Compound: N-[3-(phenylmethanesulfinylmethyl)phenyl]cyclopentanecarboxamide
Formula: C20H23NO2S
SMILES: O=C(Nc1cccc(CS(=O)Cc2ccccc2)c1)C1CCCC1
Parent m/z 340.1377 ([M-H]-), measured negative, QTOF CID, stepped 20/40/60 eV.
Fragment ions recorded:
105.058 ... 58 C7H7N-
132.046 ... 133 C8H6NO-
201.116 ... 999 C13H15NO-
249.083 ... 594 C13H15NO2S-
340.137 ... 45 C20H22NO2S-
CCS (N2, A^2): 186.2
